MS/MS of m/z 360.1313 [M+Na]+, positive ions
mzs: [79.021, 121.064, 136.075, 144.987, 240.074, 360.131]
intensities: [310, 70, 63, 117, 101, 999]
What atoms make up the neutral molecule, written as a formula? C19H19N3O3
What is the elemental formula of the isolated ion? C19H19N3NaO3+
Peak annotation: 136.075 C8H10NO+; 121.064 C8H9O+
Structural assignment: c1(C)onc(-c2ccccc2)c1C(=O)NN=C(CC)c1ccc(C)o1
Which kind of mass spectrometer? Orbitrap ID-X
Collision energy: 30% (normalized)
